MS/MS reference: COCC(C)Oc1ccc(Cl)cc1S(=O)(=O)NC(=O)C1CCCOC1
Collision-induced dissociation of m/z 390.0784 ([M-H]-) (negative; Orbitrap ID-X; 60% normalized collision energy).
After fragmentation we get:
205.9676 (20), 187.9571 (19), 142.9896 (3), 141.9820 (100), 126.9949 (17), 41.9980 (11)
